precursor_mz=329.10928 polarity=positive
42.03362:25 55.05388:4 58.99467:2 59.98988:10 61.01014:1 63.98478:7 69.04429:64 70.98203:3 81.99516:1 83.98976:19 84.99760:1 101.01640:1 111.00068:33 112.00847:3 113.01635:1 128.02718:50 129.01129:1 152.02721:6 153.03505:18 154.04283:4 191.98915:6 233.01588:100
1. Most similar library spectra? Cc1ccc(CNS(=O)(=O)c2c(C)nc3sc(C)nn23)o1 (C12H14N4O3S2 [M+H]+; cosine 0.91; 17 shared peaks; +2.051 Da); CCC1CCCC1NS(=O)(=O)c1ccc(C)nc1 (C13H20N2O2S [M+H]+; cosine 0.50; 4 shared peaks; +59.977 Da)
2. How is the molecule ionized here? [M+H]+
3. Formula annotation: C13H20N4O2S2
4. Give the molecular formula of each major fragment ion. 233.01588 C6H9N4O2S2+, 153.03505 C6H7N3S+, 42.03362 C2H4N+
5. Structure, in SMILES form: C1CCCC(NS(=O)(=O)c2c(C)nc3sc(C)nn23)CC1
6. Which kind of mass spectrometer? Orbitrap ID-X
7. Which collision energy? 60% (normalized)
